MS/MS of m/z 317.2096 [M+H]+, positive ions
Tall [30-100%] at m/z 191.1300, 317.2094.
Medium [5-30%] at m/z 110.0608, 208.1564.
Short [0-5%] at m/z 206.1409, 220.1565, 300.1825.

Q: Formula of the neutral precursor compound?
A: C16H24N6O
Q: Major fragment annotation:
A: 300.1825 C16H22N5O+; 208.1564 C10H18N5+; 206.1409 C10H16N5+; 191.1300 C10H15N4+; 110.0608 C6H8NO+
Q: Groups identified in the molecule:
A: secondary amine; pyrrolidine; pyrimidine
Q: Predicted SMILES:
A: CNc1cc(N2CCCC2CNCc2c(C)noc2C)ncn1
Q: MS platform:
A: Bruker timsTOF Pro 2
Q: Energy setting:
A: 20 eV
